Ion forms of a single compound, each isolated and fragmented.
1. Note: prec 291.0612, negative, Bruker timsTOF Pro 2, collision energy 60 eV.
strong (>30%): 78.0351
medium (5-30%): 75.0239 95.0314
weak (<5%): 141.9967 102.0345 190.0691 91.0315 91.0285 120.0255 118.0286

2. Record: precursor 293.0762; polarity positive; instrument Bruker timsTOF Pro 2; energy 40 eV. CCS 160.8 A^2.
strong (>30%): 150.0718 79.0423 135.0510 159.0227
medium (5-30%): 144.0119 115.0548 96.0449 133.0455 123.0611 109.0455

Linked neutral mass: 292.0685 from 291.0612 as [M-H]-, 292.0689 from 293.0762 as [M+H]+
State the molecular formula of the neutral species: C14H13FN2O2S
Determine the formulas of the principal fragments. from the [M-H]- precursor, 141.9967 C5H4NO2S-; 95.0314 C6H4F-; 78.0351 C5H4N-; 75.0239 C6H3-
SMILES: O=S(=O)(NC1(c2ccccc2F)CC1)c1cccnc1
